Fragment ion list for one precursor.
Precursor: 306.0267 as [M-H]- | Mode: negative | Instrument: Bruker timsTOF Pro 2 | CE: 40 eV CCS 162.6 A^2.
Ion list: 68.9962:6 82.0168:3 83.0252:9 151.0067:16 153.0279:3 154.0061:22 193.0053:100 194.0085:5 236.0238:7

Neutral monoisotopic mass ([M-H]-): 306.0267 + 1.0073 = 307.0340 Da
65 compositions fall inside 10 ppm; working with C11H9ClF3N3O2 (+1.4 ppm; RDBE 7).
Product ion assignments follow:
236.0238 C10H7ClN3O2-, loss of CHF3
154.0061 C5HFN3O2-, loss of C6H7ClF2
151.0067 C7H4ClN2-, loss of C4H4F3NO2
83.0252 C3H3N2O-, loss of C8H5ClF3NO
68.9962 CF3-, loss of C10H8ClN3O2
Fragmentation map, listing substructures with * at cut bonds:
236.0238 *C(O)CNc1nnc(-c2cccc(Cl)c2)o1
68.9962 *C(F)(F)F
Our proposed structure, OC(CNc1nnc(-c2cccc(Cl)c2)o1)C(F)(F)F, matches the formula C11H9ClF3N3O2.
